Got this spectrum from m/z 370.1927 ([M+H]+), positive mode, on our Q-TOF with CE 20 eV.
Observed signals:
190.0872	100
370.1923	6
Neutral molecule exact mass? 369.1853
Which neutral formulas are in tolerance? C21H24FN3O2 (+0.5 ppm), C14H24FN9S (-1.4 ppm), C10H28N9O2PS (+8.1 ppm), C16H22F3N7 (-9.4 ppm); 49 CHNOPSFCl formulas within 10 ppm
Neutral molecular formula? C21H24FN3O2
For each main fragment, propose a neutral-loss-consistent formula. 190.0872 C11H12NO2+
SMILES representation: O=C(c1ccc(N2CCOCC2)cc1)N1CCN(c2ccccc2F)CC1
Compound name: 4-{4-[4-(2-fluorophenyl)piperazine-1-carbonyl]phenyl}morpholine
